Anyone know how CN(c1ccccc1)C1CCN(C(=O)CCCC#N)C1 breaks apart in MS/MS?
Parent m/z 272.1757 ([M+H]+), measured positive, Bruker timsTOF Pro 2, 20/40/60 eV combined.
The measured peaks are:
mz: 68.0497,70.0656,77.0388,91.0546,93.0580,96.0450,106.0659,107.0735,108.0815,117.0582,120.0815,132.0815,137.0717,144.0814,160.1131,165.1030,244.1443,272.1759
rel_int: 3,61,2,3,24,3,10,7,32,8,2,16,3,3,3,20,7,100
ann: C4H6N+,C4H8N+,C6H5+,C7H7+,C6H7N+,C5H6NO+,C7H8N+,C7H9N+,C7H10N+,C8H7N+,C8H10N+,C9H10N+,C7H9N2O+,C10H10N+,C11H14N+,C9H13N2O+,C14H18N3O+,C16H22N3O+
CCS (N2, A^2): 158.8
